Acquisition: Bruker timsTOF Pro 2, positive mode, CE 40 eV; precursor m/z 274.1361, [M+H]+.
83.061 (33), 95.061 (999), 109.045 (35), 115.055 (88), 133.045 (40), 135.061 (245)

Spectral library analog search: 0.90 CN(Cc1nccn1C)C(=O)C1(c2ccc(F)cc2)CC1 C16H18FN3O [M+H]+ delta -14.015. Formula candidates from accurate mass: C17H20ClN (+1.5 ppm), C15H16FN3O (+4.0 ppm), C11H22ClF2NO2 (-6.9 ppm), C8H13F2N9 (+9.6 ppm); 15 CHNOPSFCl formulas within 10 ppm. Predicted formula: C15H16FN3O. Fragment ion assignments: 135.061 C9H8F+, 133.045 C9H6F+, 115.055 C9H7+, 109.045 C7H6F+, 83.061 C4H7N2+. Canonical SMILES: Cn1cc(CNC(=O)C2(c3ccc(F)cc3)CC2)cn1.
